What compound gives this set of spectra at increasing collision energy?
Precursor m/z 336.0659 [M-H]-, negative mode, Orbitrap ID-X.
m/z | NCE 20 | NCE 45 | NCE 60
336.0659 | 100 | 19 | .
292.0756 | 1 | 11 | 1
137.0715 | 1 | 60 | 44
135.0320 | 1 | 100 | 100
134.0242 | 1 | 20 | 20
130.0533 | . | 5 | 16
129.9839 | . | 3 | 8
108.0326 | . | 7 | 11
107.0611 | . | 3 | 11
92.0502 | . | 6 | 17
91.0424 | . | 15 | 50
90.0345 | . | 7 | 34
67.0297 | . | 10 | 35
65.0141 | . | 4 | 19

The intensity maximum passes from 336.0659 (C14H14N3O5S-) at low energy to 135.0320 (C7H5NO2-) at high energy.
Fragments: 292.0756 C13H14N3O3S-, 137.0715 C7H9N2O-, 135.0320 C7H5NO2-, 134.0242 C7H4NO2-, 108.0326 C5H4N2O-, 107.0611 C6H7N2-, 92.0502 C6H6N-, 91.0424 C6H5N-
Formula: C14H15N3O5S
Smiles: C1COCC1n1cc(S(=O)(=O)Nc2ccc(C(=O)O)cc2)cn1
